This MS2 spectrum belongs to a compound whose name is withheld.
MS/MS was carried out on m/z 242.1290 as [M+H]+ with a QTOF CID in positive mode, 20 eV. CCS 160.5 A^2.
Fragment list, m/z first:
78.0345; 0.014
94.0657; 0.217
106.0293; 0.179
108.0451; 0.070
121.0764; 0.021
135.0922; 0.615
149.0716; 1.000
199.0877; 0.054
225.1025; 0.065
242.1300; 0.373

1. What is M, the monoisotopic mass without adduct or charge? 241.1215
2. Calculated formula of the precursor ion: C14H16N3O+
3. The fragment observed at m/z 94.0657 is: C6H8N+
4. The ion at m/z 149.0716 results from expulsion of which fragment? C6H7N
5. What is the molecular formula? C14H15N3O
6. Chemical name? 3-{1-methyl-1H,2H,3H,4H-pyrrolo[1,2-a]pyrazine-2-carbonyl}pyridine
7. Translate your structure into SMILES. CC1c2cccn2CCN1C(=O)c1cccnc1
